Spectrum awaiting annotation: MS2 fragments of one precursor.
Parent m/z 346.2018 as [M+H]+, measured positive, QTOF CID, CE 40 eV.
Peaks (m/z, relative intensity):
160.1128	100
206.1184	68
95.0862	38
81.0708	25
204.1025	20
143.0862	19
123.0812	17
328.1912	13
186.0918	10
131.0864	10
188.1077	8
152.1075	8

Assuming [M+H]+, what neutral mass results? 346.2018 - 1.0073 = 345.1945 Da.
formula_candidates=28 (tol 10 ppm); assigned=C20H27NO4; error=+1.5 ppm; rdbe=8
Key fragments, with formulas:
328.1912 C20H26NO3+, loss of water (H2O)
206.1184 C12H16NO2+, loss of C8H12O2
204.1025 C12H14NO2+, loss of C8H14O2
186.0918 C12H12NO+, loss of C8H16O3
160.1128 C11H14N+, loss of C9H14O4
143.0862 C11H11+, loss of C9H17NO4
123.0812 C8H11O+, loss of C12H17NO3
95.0862 C7H11+, loss of C13H17NO4
81.0708 C6H9+, loss of C14H19NO4
Q: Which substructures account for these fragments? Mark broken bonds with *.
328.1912 *C(=O)C1(c2ccccc2)CCN(C(=O)CCC2CCC(C)O2)CC1
206.1184 *N1CCC(C(=O)O)(c2ccccc2)CC1
204.1025 *N1CCC(C(=O)O)(c2ccccc2)CC1
160.1128 *N1CCC(*)(c2ccccc2)CC1
The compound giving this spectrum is 1-[3-(5-methyloxolan-2-yl)propanoyl]-4-phenylpiperidine-4-carboxylic acid, C20H27NO4, SMILES CC1CCC(CCC(=O)N2CCC(C(=O)O)(c3ccccc3)CC2)O1.
